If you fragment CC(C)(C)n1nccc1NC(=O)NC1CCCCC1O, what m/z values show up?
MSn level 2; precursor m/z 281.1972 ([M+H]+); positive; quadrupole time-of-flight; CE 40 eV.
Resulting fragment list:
79.055 5
81.070 60
84.056 30
98.097 100
110.035 63
116.108 11
127.062 7
CCS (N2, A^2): 166.7
